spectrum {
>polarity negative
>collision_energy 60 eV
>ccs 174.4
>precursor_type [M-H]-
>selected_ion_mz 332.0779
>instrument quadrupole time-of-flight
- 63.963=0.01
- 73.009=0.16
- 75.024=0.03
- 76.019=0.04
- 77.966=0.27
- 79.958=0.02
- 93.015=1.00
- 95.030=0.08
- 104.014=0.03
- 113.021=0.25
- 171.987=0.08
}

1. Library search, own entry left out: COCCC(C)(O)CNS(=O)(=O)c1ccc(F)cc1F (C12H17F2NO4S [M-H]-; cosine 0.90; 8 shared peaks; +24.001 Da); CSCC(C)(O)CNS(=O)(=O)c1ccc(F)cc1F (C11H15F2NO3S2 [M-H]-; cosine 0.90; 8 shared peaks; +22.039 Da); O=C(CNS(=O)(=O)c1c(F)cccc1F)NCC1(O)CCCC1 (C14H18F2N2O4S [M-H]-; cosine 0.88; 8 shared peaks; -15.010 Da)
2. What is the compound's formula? C14H17F2NO4S
3. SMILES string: C(=O)(O)C1CCC(CNS(=O)(=O)c2c(F)cccc2F)CC1
